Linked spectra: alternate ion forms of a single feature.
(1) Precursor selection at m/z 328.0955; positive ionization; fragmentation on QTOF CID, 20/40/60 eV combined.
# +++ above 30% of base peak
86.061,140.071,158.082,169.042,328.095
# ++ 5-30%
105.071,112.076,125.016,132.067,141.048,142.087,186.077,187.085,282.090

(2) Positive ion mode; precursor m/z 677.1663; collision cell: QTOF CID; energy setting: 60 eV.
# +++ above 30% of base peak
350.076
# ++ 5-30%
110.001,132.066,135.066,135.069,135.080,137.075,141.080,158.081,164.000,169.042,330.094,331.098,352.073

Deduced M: 327.0882 from 328.0955 as [M+H]+; 327.0885 from 677.1663 as [2M+Na]+.
What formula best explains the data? C15H18ClNO5
Which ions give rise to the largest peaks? from the [M+H]+ precursor, 169.042 C9H10ClO+; 158.082 C7H12NO3+; 140.071 C7H10NO2+; 132.067 C5H10NO3+; 86.061 C4H8NO+
Predicted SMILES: Cc1ccc(Cl)c(OC(C)C(=O)N2CCOC(C(=O)O)C2)c1
Record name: 4-[2-(2-chloro-5-methylphenoxy)propanoyl]morpholine-2-carboxylic acid
